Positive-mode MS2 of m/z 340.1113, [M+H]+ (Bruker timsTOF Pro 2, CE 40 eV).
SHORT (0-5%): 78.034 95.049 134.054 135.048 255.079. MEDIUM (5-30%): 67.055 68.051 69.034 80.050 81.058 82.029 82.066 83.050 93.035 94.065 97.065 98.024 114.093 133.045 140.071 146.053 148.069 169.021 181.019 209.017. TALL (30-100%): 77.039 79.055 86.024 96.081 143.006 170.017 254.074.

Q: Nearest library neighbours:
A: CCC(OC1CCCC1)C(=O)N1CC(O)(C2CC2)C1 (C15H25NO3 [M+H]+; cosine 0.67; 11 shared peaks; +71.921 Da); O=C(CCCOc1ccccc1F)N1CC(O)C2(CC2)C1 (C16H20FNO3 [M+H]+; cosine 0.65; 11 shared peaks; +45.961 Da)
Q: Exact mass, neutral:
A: 339.1037
Q: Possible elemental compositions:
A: C17H19ClFNO3 (+0.8 ppm), C11H22F4NO2PS (-1.4 ppm), C10H21N5O4S2 (+1.6 ppm), C10H21F4N3OS2 (-6.5 ppm), C14H13N9S (+7.6 ppm); 73 CHNOPSFCl formulas within 10 ppm
Q: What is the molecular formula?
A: C17H19ClFNO3
Q: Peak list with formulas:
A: 254.074 C13H14ClFNO+, 170.017 C8H6ClFN+, 143.006 C7H5ClF+, 140.071 C7H10NO2+, 96.081 C6H10N+, 81.058 C5H7N+, 79.055 C6H7+, 69.034 C4H5O+
Q: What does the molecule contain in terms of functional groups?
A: amide, alcohol, benzene ring, aryl fluoride, aryl chloride
Q: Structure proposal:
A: C1COC(c2ccc(Cl)c(F)c2)C1C(=O)N1CC(O)(C2CC2)C1
